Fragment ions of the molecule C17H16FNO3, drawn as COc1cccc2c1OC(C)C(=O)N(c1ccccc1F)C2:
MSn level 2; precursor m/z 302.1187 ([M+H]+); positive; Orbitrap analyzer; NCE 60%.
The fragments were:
mz 79.0538 intens 18; mz 81.0694 intens 18; mz 91.0538 intens 35; mz 109.0643 intens 27; mz 122.0359 intens 18; mz 124.0552 intens 21; mz 137.0593 intens 100; mz 138.0709 intens 38
